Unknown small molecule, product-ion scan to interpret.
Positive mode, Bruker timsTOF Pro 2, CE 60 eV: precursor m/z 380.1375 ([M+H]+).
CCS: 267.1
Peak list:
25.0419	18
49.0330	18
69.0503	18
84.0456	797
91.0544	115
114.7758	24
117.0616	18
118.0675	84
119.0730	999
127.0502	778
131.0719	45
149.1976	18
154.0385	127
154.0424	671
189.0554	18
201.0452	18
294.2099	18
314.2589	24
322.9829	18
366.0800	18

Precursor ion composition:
C18H23ClN3O4+
The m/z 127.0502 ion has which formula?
C5H7N2O2+
Based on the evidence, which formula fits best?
C18H22ClN3O4
Give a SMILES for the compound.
CC1(C)COC(c2cccc(Cl)c2)CN1C(=O)CN1CCC(=O)NC1=O
